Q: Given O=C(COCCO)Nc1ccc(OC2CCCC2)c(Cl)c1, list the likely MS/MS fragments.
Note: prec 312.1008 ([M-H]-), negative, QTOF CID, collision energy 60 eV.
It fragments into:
# >30%
167.986 [C7H3ClNO2-]
# 5-30%
89.003 [C6HO-], 132.009 [C7H2NO2-]
# <5%
140.999
Ion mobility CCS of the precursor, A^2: 178.5
